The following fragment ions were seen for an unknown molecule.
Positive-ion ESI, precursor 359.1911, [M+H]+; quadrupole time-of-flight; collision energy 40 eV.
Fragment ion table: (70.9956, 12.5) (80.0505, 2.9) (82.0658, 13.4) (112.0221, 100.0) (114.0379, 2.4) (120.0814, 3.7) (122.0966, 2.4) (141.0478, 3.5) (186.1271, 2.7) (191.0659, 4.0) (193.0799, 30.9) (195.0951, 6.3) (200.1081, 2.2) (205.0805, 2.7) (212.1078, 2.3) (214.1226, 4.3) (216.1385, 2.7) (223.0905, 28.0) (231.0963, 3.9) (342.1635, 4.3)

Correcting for [M+H]+, the parent compound comes out at 359.1911 - 1.0073 = 358.1838 Da.
Against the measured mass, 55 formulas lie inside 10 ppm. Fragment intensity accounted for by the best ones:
C16H27FN4O2S -0.1 ppm, 95%
C17H31N2O2PS -1.6 ppm, 93%
C18H31ClN2OS -2.1 ppm, 89%
C19H26N4OS +3.0 ppm, 100%
C9H24F2N10OS +4.2 ppm, 97%
On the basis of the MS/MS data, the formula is C19H26N4OS (+3.0 ppm; 9 rings and double bonds).
Reading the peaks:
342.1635 C19H24N3OS+, loss of ammonia (H3N)
223.0905 C11H15N2OS+, loss of C8H12N2
214.1226 C14H16NO+, loss of C5H11N3S
195.0951 C10H15N2S+, loss of C9H12N2O
193.0799 C10H13N2S+, loss of C9H14N2O
112.0221 C5H6NS+, loss of C14H21N3O
82.0658 C5H8N+, loss of C14H19N3OS
Fragment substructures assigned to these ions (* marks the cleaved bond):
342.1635 *Cc1cc(C)cc(NC(=O)C2CCN(Cc3csc(C)n3)CC2)c1
223.0905 *C(=O)C1CCN(Cc2csc(C)n2)CC1
195.0951 *C1CCN(Cc2csc(C)n2)CC1
193.0799 *C1CCN(Cc2csc(C)n2)CC1
Best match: Cc1cc(CN)cc(NC(=O)C2CCN(Cc3csc(C)n3)CC2)c1 [C19H26N4OS]
